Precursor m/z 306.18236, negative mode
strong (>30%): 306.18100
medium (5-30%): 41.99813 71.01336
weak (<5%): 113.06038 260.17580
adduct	[M-H]-
neutral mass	307.1896
candidate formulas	C16H25N3O3 (+0.1 ppm), C9H25N9OS (-2.1 ppm), C11H26ClN7O (+2.9 ppm); 6 CHNOPSFCl formulas within 5 ppm
formula	C16H25N3O3
diagnostic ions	41.99813 = cyanate
rdbe	6
smiles	CN(C)c1ccc(C(=O)NCCCCCCC(=O)NO)cc1
instrument	Orbitrap ID-X, MSn scans merged into one pseudo-MS2
collision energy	NCE 20/30/40/60 merged
